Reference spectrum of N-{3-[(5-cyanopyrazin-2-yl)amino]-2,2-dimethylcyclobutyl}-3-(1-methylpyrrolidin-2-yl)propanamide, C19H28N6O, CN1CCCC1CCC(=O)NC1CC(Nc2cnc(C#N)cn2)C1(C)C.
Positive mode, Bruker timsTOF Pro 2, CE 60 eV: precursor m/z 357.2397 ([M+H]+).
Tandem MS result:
79.055 21
81.071 40
96.081 15
97.089 27
110.097 11
121.052 9
122.097 11
140.108 100
CCS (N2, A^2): 202.7
